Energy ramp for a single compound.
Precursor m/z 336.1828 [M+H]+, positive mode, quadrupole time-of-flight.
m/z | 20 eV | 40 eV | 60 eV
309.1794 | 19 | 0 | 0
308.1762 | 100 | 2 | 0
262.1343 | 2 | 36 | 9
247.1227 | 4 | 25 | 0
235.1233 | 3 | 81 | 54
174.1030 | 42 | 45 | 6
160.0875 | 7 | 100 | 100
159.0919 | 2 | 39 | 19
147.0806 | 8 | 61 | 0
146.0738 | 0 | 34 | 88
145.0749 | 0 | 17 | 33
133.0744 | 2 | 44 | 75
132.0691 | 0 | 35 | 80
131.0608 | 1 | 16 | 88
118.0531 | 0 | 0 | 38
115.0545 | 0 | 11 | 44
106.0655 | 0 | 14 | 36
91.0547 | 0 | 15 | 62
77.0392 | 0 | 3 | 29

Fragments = 147.0806 C10H11O+; 115.0545 C9H7+; 91.0547 C7H7+; 77.0392 C6H5+
Formula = C19H21N5O
Smiles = Cc1ccc(-n2nnnc2N2CCOC(C)(c3ccccc3)C2)cc1
